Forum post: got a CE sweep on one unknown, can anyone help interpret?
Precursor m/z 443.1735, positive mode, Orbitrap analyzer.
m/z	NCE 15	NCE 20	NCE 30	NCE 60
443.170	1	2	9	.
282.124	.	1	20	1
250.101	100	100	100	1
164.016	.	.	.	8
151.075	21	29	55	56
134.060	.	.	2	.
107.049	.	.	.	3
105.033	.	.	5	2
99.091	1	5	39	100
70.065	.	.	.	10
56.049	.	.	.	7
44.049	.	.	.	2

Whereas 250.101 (C12H16N3OS+) is the most intense fragment under gentle conditions, 99.091 (C5H11N2+) prevails under harsh ones.
Identify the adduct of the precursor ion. [M+H]+
Fragment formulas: 250.101 C12H16N3OS+; 151.075 C9H11O2+; 99.091 C5H11N2+
What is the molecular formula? C22H26N4O4S
Top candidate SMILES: COc1ccc(CNC(=O)N2CCN(Cc3nc(-c4ccco4)cs3)CC2)cc1OC
